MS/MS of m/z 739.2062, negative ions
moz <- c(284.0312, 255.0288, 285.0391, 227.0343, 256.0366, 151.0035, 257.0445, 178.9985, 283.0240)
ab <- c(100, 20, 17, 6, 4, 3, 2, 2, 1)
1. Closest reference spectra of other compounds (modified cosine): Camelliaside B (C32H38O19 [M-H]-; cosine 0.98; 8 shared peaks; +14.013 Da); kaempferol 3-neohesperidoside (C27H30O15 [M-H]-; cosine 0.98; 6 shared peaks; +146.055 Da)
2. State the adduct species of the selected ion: [M-H]-
3. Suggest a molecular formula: C33H40O19
4. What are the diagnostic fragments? 151.0035 = flavonoid A-ring RDA ion (1,3A-)
5. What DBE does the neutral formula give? 14
6. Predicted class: Phenylpropanoids and polyketides > Flavonoids > Flavonoid glycosides
7. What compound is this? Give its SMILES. CC1OC(OCC2OC(Oc3c(-c4ccc(O)cc4)oc4cc(O)cc(O)c4c3=O)C(OC3OC(C)C(O)C(O)C3O)C(O)C2O)C(O)C(O)C1O
8. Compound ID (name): Clitorin
9. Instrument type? Orbitrap ID-X
10. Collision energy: NCE 45
